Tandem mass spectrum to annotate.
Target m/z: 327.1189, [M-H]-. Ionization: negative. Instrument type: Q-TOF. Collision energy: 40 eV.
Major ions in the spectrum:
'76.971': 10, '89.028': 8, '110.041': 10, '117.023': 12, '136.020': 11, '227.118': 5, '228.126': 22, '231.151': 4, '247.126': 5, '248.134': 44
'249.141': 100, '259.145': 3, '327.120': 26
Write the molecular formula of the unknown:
C15H21FN2O3S
Any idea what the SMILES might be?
O=S(C)(=O)Nc1cc(C(=O)N2CCCCC2CC)ccc1F
Give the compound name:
N-[5-(2-ethylpiperidine-1-carbonyl)-2-fluorophenyl]methanesulfonamide
